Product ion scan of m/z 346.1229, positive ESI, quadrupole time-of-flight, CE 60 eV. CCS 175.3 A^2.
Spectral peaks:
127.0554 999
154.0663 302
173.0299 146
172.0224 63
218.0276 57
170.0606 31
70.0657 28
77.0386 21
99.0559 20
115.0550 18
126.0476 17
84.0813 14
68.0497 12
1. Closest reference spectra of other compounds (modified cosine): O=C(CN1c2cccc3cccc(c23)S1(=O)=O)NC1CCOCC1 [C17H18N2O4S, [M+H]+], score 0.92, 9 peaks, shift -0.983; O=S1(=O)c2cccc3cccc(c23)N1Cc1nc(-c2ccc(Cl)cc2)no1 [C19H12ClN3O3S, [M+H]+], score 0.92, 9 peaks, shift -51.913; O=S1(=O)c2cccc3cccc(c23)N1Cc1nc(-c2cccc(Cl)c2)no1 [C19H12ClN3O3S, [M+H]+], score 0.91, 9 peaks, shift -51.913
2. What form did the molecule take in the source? [M+H]+
3. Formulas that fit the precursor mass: C12H22F2NO6P (+1.0 ppm), C15H24NO4PS (-2.2 ppm), C17H19N3O3S (+2.6 ppm), C12H19F4N3O2S (+6.4 ppm), C22H19NOS (-9.0 ppm); 73 CHNOPSFCl formulas within 10 ppm
4. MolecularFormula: C17H19N3O3S
5. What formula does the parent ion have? C17H20N3O3S+
6. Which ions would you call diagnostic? 77.0386 = phenyl, 70.0657 = pyrrolinium (proline/pyrrolidine immonium)
7. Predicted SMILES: CNC1CCN(C(=O)CN2c3cccc4cccc(c34)S2(=O)=O)C1
